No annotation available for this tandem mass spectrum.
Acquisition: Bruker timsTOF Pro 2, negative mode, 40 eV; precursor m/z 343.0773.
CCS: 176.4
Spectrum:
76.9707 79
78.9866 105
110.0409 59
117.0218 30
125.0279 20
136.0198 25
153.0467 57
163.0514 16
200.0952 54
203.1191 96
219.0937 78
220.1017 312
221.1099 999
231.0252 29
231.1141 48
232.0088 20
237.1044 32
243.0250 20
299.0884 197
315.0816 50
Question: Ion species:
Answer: [M-H]-
Question: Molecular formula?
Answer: C14H17FN2O5S
Question: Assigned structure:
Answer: CC1(C(=O)O)CCCN1C(=O)c1ccc(F)c(NS(C)(=O)=O)c1
